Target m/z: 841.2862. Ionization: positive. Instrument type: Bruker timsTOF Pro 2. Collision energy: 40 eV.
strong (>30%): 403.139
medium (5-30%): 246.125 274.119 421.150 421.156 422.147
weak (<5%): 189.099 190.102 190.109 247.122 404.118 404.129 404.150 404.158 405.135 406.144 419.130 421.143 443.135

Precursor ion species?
[2M+H]+
Molecular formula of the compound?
C20H19F3N4O3
Report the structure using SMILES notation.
O=C(CNc1ccccc1N1CCCC1=O)NCC(=O)Nc1ccc(F)c(F)c1F
Name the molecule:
2-{[2-(2-oxopyrrolidin-1-yl)phenyl]amino}-N-{[(2,3,4-trifluorophenyl)carbamoyl]methyl}acetamide
